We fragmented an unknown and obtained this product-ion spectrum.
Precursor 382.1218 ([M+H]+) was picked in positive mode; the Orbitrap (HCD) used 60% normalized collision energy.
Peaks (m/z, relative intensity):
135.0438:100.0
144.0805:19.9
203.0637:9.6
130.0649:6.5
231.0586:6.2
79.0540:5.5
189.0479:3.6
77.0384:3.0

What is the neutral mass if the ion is [M+H]+? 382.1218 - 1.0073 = 381.1145 Da.
Formula: C20H19N3O3S, -0.5 ppm, RDBE 13 (one of 61 candidates at 5 ppm).
Consistent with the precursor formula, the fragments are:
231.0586 C12H11N2OS+, loss of C8H9NO2
203.0637 C11H11N2S+, loss of C9H9NO3
189.0479 C10H9N2S+, loss of C10H11NO3
135.0438 C8H7O2+, loss of C12H13N3OS; methylenedioxybenzyl or methoxybenzoyl
130.0649 C9H8N+, loss of C11H12N2O3S
79.0540 C6H7+, loss of C14H13N3O3S
The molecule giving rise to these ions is c1ccc(-n2ccnc2SCC(=O)NCc2ccc3c(c2)OCO3)c(C)c1 (C20H19N3O3S).
